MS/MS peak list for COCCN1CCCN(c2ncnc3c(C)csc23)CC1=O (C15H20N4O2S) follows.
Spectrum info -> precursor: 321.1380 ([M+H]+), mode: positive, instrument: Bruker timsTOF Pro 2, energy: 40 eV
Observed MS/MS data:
Product m/z,Abund,Annotation
84.082,90,C5H10N+
102.092,248,C5H12NO+
114.092,131,C6H12NO+
116.108,198,C6H14NO+
151.033,215,C7H7N2S+
178.044,1000,C8H8N3S+
180.060,155,C8H10N3S+
191.029,94,C9H7N2OS+
192.060,371,C9H10N3S+
204.059,135,C10H10N3S+
206.039,87,C9H8N3OS+
206.075,354,C10H12N3S+
208.055,325,C9H10N3OS+
220.091,220,C11H14N3S+
289.112,80,C14H17N4OS+
321.139,383,C15H21N4O2S+
